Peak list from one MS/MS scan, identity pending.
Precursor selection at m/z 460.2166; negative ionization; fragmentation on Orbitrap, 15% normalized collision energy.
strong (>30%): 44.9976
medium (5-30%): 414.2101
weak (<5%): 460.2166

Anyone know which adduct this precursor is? [M+HCOO]-. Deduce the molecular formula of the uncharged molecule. C22H27F2N5O. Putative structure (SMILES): O=C(CCC1CCN(c2cc(NC3CC3)ncn2)CC1)NCc1cc(F)ccc1F. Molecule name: 3-{1-[6-(CYCLOPROPYLAMINO)PYRIMIDIN-4-YL]PIPERIDIN-4-YL}-N-[(2,5-DIFLUOROPHENYL)METHYL]PROPANAMIDE.
